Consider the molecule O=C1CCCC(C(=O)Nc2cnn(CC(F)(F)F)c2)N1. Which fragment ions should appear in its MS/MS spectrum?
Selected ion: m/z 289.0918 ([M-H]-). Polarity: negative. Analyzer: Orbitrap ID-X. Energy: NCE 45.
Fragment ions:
low [0-5%]: m/z 206.080, 194.073 [C9H9FN3O-], 152.026, 68.995 [CF3-]
mid [5-30%]: m/z 289.091 [C11H12F3N4O2-], 192.077 [C9H10N3O2-], 179.069, 151.051, 145.021, 125.015, 124.040 [C6H6NO2-], 97.020, 96.045 [C5H6NO-], 67.030 [C3H3N2-], 41.998 [CNO-]
high [30-100%]: m/z 108.020 [C4H2N3O-]
